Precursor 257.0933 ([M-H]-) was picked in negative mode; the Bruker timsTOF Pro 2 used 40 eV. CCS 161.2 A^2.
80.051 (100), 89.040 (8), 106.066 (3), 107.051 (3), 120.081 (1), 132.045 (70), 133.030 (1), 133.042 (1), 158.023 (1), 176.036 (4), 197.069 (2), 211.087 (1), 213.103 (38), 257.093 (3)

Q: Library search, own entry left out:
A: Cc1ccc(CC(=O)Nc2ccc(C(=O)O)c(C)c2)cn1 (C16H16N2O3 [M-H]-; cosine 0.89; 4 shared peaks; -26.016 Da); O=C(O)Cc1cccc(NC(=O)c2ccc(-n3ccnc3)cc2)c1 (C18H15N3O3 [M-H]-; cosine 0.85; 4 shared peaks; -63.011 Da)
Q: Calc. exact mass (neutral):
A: 258.1004
Q: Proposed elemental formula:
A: C14H14N2O3
Q: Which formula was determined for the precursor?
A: C14H13N2O3-
Q: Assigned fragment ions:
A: 213.103 C13H13N2O-; 132.045 C8H6NO-; 80.051 C5H6N-
Q: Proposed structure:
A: Cc1cc(NC(=O)c2cccn2C)ccc1C(=O)O
